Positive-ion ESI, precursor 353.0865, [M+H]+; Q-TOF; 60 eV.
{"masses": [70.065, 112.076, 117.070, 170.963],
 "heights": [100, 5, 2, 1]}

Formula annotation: C16H21BrN2O2. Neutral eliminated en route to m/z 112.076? C10H12BrNO. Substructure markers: 70.065 = pyrrolinium (proline/pyrrolidine immonium). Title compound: 1-acetyl-N-[1-(4-bromophenyl)propan-2-yl]pyrrolidine-2-carboxamide. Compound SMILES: CC(=O)N1CCCC1C(=O)NC(C)Cc1ccc(Br)cc1.
